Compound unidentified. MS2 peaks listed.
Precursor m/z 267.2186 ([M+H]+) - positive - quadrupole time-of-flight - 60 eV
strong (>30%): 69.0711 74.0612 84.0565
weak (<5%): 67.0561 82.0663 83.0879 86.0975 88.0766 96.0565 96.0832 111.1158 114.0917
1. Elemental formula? C14H26N4O
2. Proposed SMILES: CCC1CCC(N(CCO)Cc2ncnn2C)CC1
